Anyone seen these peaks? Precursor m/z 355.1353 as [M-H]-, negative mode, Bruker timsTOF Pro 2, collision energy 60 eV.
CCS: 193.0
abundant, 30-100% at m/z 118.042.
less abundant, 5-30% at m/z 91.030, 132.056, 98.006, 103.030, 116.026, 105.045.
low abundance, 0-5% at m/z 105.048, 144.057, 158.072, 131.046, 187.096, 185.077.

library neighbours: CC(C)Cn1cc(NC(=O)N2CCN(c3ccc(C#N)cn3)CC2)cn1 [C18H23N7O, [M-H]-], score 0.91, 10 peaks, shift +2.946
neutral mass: 356.1419
candidate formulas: C17H20N6OS (+1.8 ppm), C15H25N4O2PS (-2.8 ppm), C14H24N6OS2 (-7.7 ppm), C10H21FN6O7 (-8.4 ppm); 78 CHNOPSFCl formulas within 10 ppm
formula: C17H20N6OS
fragments: 132.056 C7H6N3-, 118.042 C6H4N3-, 116.026 C6H2N3-, 105.045 C6H5N2-, 103.030 C6H3N2-, 98.006 C4H4NS-, 91.030 C5H3N2-
groups: nitrile; urea; pyridine; piperazine; thiazole
smiles: Cc1csc(C(C)NC(=O)N2CCN(c3ccc(C#N)cn3)CC2)n1
